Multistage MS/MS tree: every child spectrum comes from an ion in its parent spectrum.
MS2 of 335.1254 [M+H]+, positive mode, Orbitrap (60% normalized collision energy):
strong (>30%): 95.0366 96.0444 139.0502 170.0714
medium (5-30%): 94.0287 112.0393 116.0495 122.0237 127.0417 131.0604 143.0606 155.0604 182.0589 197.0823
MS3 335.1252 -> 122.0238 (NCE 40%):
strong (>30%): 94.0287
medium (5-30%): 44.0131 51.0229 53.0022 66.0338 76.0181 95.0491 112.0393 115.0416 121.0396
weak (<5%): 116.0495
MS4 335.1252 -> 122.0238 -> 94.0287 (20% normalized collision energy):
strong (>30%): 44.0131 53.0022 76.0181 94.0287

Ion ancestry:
C17H15N6O2+ -(C11H11N5)-> C6H4NO2+ -(CO)-> C5H4NO+
formula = C17H14N6O2
smiles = Cn1nc(-c2ccccc2)c2c(NC(=O)c3cncc(O)c3)[nH]nc21
